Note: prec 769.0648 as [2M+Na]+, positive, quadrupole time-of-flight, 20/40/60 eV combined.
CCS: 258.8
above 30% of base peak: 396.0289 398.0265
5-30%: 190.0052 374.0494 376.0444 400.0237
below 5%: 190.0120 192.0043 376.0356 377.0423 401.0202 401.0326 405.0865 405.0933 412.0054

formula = C18H13Cl2N3O2
precursor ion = C36H26Cl4N6NaO4+
name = 6-chloro-N-[4-chloro-3-(methylcarbamoyl)phenyl]quinoline-8-carboxamide
smiles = CNC(=O)c1cc(NC(=O)c2cc(Cl)cc3cccnc23)ccc1Cl
